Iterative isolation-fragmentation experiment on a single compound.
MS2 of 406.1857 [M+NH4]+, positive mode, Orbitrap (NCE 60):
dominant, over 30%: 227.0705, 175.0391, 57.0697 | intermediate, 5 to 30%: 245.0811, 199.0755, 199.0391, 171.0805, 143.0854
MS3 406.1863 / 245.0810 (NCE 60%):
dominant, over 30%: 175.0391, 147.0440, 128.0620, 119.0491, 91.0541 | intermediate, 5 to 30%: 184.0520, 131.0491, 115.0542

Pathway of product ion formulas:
C21H28NO7+, minus C7H15NO3 gives C14H13O4+
Formula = C21H24O7
Smiles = CCC(C)C(=O)OC1C(OC(C)=O)c2c(ccc3ccc(=O)oc23)OC1(C)C
Name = Visnadine
Main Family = Apiaceae
